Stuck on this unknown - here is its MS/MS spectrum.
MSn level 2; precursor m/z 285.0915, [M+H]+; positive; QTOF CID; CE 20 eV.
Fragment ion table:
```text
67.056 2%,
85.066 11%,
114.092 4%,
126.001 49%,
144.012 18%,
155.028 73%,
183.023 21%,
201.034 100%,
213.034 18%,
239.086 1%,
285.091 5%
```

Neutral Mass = 284.0831
Formula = C12H16N2O4S
Groups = carboxylic acid, amide, thiazole
Smiles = Cc1nc(C(=O)N(CC(=O)O)C2CCOCC2)cs1
